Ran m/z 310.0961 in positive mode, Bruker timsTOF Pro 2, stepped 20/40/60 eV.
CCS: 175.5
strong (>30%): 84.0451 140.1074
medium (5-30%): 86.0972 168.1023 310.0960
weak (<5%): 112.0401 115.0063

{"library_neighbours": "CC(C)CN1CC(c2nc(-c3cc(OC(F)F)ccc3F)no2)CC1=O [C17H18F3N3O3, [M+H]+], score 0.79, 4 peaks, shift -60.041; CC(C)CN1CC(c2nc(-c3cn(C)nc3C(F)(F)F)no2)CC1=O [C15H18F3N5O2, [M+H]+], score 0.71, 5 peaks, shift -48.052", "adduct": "[M+H]+", "neutral_mass": "309.0880", "formula": "C14H16ClN3O3", "groups": "lactam, furan, aryl chloride", "smiles": "CC(C)CN1CC(c2nc(-c3ccc(Cl)o3)no2)CC1=O"}
